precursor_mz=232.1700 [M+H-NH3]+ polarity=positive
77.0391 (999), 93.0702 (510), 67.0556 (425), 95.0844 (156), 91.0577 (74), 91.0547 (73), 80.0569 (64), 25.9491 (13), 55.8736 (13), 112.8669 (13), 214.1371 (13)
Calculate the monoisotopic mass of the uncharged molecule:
248.1889
Formulas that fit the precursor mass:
C15H24N2O (+1.6 ppm), C12H25FN2O2 (-3.0 ppm), C13H29O2P (-5.0 ppm), C14H29ClO (-5.7 ppm); 5 CHNOPSFCl formulas within 10 ppm
Chemical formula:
C15H24N2O
Please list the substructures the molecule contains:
amide; primary amine
Proposed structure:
NC1CC2CC(C(=O)NC3CCC=CCC3)CC12
Instrument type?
Bruker timsTOF Pro 2
CE:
60 eV
